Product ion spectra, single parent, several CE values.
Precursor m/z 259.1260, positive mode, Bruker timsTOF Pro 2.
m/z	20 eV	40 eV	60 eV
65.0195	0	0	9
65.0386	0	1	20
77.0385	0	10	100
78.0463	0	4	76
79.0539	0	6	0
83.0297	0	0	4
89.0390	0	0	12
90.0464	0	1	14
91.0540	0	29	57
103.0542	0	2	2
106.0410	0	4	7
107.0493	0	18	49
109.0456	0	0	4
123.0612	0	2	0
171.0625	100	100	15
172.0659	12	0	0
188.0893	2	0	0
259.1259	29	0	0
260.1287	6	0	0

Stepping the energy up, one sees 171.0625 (C9H9F2O+) lose its lead to 77.0385 (C6H5+).
Q: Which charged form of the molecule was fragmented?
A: [M+H]+
Q: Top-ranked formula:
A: C12H16F2N2O2
Q: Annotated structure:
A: CCNC(=O)NCc1cccc(OCC(F)F)c1
